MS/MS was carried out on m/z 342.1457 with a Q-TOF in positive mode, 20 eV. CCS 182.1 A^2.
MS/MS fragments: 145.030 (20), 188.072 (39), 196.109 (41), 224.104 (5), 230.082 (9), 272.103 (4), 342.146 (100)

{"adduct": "[M+H]+", "formula": "C18H19N3O4", "smiles": "CC(C)c1nnc(C2CN(C(=O)c3cc4ccccc4o3)CCO2)o1"}
